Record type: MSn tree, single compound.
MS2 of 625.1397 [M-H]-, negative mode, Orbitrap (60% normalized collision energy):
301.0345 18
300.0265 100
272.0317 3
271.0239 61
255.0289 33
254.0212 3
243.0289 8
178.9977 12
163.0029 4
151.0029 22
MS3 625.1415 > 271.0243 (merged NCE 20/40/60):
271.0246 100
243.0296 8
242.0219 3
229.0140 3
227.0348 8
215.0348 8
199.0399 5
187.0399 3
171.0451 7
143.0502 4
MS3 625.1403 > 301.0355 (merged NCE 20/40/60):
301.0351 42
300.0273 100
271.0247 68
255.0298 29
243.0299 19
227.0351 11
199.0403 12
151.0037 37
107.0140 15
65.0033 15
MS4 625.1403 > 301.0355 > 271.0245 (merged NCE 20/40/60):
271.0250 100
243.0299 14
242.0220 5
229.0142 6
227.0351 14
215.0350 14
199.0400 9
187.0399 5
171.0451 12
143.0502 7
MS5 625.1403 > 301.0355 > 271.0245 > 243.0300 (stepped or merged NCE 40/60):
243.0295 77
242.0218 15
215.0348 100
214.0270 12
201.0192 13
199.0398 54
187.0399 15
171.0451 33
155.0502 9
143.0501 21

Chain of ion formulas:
C27H29O17- -(C13H22O11)-> C14H7O6-
C27H29O17- -(C12H20O10)-> C15H9O7- -(CH2O)-> C14H7O6- -(CO)-> C13H7O5-
FORMULA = C27H30O17
SMILES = O=c1c(OC2OC(COC3OC(CO)C(O)C(O)C3O)C(O)C(O)C2O)c(-c2ccc(O)c(O)c2)oc2cc(O)cc(O)c12
NAME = Quercetin 3-gentiobioside
